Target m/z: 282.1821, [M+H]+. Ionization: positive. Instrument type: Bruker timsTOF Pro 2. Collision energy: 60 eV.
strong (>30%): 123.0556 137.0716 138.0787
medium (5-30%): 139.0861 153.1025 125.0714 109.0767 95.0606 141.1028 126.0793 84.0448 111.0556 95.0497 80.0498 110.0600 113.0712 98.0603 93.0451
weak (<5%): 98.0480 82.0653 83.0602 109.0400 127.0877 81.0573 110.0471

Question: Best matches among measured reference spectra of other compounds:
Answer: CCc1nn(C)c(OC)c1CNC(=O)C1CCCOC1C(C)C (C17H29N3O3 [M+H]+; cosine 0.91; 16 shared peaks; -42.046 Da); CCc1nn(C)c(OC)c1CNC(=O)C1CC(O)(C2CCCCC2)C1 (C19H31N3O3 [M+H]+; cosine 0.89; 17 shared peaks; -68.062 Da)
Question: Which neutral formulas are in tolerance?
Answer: C11H24FN3O4 (-0.9 ppm), C14H23N3O3 (+3.1 ppm), C14H23F4N (-6.5 ppm), C8H24N7O2P (+6.8 ppm); 12 CHNOPSFCl formulas within 10 ppm
Question: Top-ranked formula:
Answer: C14H23N3O3
Question: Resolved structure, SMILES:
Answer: CCc1nn(C)c(OC)c1CNC(=O)C1(O)CCCC1
